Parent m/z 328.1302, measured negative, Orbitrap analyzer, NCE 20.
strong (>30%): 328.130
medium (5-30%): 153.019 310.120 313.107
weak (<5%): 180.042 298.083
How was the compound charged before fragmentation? [M-H]-
Give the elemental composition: C17H19N3O4
Main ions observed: 313.107 C16H15N3O4-; 310.120 C17H16N3O3-; 298.083 C15H12N3O4-
Inferred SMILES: COc1cc(C(=O)NN=C(C)c2cccnc2)cc(OC)c1OC
